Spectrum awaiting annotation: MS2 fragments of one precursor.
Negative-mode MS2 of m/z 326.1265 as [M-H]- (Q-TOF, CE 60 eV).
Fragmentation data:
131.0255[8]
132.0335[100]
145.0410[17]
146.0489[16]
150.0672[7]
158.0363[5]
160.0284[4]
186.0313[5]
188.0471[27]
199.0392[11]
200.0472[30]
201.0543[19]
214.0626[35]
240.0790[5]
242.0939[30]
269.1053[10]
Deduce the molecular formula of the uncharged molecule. C16H17N5O3
Which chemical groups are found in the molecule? amide, benzene ring, piperidine, imidazole
Propose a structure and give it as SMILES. Cc1noc(C2CCN(C(=O)c3ccc4[nH]c(=O)[nH]c4c3)CC2)n1
